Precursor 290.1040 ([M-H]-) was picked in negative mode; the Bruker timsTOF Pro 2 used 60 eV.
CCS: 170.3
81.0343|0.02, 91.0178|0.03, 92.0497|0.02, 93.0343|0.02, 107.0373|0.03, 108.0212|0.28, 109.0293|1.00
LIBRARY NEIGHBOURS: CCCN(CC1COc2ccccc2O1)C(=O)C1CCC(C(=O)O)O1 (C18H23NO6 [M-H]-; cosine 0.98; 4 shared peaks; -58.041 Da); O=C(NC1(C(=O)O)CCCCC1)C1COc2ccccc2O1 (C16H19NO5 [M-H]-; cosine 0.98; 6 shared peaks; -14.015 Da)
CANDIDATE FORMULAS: C12H18FNO6 (-1.9 ppm), C8H14F5N5O (-2.0 ppm), C15H17NO5 (+2.1 ppm), C9H19F2NO7 (-5.8 ppm); 28 CHNOPSFCl formulas within 10 ppm
FORMULA: C15H17NO5
FRAGMENTS: 109.0293 C6H5O2-; 108.0212 C6H4O2-; 91.0178 C6H3O-
GROUPS: carboxylic acid, amide, benzene ring
SMILES: CC(NC(=O)C1COc2ccccc2O1)(C(=O)O)C1CC1
